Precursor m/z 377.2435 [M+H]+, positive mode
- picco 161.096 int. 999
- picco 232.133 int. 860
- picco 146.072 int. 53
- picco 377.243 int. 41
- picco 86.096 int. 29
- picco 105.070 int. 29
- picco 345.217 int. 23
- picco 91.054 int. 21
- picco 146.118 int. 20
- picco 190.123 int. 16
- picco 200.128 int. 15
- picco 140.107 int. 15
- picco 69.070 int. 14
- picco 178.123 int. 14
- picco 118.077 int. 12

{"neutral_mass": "376.2362", "formula": "C21H32N2O4", "fragments": "232.133 C14H18NO2+; 161.096 C11H13O+; 146.072 C10H10O+", "rdbe": "7", "groups": "ester; amide; methoxy; benzene ring", "smiles": "CC(C)(C)c1ccc(C(=O)NCCC(=O)NC(CC(C)C)C(=O)OC)cc1", "instrument": "Orbitrap ID-X", "collision_energy": "stepped or merged NCE 20/30/60"}
